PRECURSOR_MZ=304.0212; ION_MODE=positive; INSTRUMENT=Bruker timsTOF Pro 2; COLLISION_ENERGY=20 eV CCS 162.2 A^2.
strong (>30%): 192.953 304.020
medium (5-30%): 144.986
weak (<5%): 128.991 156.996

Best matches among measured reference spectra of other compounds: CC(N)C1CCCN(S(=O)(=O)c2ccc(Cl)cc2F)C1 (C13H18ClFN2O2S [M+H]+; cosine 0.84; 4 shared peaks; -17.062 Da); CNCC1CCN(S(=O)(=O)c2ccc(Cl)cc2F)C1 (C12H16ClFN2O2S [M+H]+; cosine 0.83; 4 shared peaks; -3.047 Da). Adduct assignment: [M+H-H2O]+. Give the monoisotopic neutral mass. 321.0238. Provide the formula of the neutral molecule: C12H13ClFNO4S. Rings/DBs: 6. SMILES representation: O=C(O)C1CCC(NS(=O)(=O)c2ccc(F)cc2Cl)C1.
